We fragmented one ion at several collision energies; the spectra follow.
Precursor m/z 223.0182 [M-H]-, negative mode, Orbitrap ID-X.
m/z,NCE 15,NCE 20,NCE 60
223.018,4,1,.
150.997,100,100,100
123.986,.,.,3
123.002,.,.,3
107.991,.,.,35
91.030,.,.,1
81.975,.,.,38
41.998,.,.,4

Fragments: 150.997 C6H3N2OS-
Formula: C9H8N2O3S
Smiles: c1nc2ccsc2c(=O)n1CCC(=O)O
